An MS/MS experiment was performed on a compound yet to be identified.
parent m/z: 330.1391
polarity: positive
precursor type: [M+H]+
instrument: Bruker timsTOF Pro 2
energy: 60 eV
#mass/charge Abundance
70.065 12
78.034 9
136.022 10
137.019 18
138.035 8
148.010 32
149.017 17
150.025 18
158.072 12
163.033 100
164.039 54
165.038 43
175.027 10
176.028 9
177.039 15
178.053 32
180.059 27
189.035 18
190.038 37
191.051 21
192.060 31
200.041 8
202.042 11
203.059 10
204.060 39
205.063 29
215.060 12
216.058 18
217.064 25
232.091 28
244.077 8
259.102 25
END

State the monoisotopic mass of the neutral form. 329.1310. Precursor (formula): C16H20N5OS+. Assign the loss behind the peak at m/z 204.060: C6H10N2O. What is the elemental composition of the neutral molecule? C16H19N5OS. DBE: 10. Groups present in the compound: aniline nitrogen, pyrrolidine, thiophene, pyrimidine. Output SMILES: CCc1nc(C2CCCN2c2ncnc3sc(CC)cc23)no1. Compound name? 5-ethyl-3-(1-{6-ethylthieno[2,3-d]pyrimidin-4-yl}pyrrolidin-2-yl)-1,2,4-oxadiazole.
